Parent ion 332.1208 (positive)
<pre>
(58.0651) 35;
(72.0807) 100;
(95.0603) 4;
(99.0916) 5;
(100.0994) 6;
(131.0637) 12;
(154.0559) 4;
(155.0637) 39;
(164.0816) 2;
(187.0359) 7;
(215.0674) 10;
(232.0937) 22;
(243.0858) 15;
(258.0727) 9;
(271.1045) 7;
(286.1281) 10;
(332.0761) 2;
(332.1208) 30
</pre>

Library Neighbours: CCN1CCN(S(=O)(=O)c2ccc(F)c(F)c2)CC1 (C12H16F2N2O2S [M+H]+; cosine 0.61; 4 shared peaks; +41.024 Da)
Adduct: [M+H]+
Neutral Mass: 331.1137
Formula: C12H21N5O2S2
Precursor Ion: C12H22N5O2S2+
Fragments: 232.0937 C9H18N3S2+, 155.0637 C7H11N2S+, 58.0651 C3H8N+
Class: Organoheterocyclic compounds > Azoles > Thiazoles
Groups: tertiary amine; nitro; thioether; thiazole
Smiles: CNC(=C[N+](=O)[O-])NCCSCc1csc(CN(C)C)n1
Name: Axid Ar
Instrument: Orbitrap ID-X
Collision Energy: NCE 20%
